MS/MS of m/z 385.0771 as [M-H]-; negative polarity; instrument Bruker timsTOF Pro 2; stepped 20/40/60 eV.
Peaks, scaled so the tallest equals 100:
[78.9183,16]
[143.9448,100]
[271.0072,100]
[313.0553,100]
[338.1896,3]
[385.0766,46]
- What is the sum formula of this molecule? C16H23BrN2O4
- Tentative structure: CC(C)n1cc(Br)cc1C(=O)N(CCC(=O)O)C1CCOCC1
- Compound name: 3-{1-[4-bromo-1-(propan-2-yl)-1H-pyrrol-2-yl]-N-(oxan-4-yl)formamido}propanoic acid
